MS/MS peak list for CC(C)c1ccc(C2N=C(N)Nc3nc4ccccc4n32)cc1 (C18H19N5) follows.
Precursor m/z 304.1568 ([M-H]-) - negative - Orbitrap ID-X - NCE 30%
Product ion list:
tall, >30% at m/z 132.0566 [C7H6N3-].
medium, 5-30% at m/z 157.0518 [C8H5N4-] / 262.1352 [C17H16N3-] / 304.1571 [C18H18N5-].
